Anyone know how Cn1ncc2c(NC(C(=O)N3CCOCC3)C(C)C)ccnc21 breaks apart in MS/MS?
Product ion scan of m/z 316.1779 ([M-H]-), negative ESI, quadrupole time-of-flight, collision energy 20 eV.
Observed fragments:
strong (>30%): 201.1150 [C11H13N4-] 247.1204 316.1783 [C16H22N5O2-]
medium (5-30%): 86.0610 [C4H8NO-] 132.0565 [C7H6N3-]
weak (<5%): 160.0750 272.1493 273.1207
CCS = 175.0
